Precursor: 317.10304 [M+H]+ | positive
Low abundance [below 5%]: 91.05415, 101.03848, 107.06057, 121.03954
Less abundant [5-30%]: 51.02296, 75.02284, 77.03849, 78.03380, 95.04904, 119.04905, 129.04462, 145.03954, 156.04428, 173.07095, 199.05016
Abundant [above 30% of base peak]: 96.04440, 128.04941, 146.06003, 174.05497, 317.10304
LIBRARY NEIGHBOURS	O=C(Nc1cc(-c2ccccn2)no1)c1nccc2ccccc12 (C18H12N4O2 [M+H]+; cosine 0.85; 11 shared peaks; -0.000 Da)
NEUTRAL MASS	316.0960
CANDIDATE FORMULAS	C18H12N4O2 (-0.8 ppm), C10H22ClN2O5P (+0.9 ppm), C17H16O6 (+3.4 ppm); 33 CHNOPSFCl formulas within 5 ppm
FORMULA	C18H12N4O2
FRAGMENTS	173.07095 C10H9N2O+; 145.03954 C8H5N2O+; 129.04462 C8H5N2+; 128.04941 C9H6N+; 78.03380 C5H4N+
DIAGNOSTIC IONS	77.03849 = phenyl
SMILES	O=C(Nc1cc(-c2ccccn2)no1)c1ccc2ccccc2n1
NAME	N-[3-(PYRIDIN-2-YL)-1,2-OXAZOL-5-YL]QUINOLINE-2-CARBOXAMIDE
INSTRUMENT	Orbitrap ID-X, MSn scans merged into one pseudo-MS2
COLLISION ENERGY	merged NCE 20/30/40/60
